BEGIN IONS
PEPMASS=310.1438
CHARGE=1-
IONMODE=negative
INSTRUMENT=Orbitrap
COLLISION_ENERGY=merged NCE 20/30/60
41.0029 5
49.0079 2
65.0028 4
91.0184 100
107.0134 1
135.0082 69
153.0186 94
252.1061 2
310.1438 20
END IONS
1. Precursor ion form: [M-H]-
2. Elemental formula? C19H21NO3
3. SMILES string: O=C(c1ccc(O)cc1O)N1CCCCC1Cc1ccccc1
